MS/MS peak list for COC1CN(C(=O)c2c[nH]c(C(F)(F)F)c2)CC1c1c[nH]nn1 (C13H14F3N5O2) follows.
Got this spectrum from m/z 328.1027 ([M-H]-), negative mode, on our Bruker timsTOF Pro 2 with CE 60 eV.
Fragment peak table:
74.0034, 13% / 91.0310, 28% / 93.0458, 5% / 94.0106, 3% / 104.0386, 8% / 107.0496, 63% / 108.0571, 70% / 114.0162, 22% / 133.0150, 73% / 135.0677, 77% / 167.0942, 100% / 227.0429, 4%
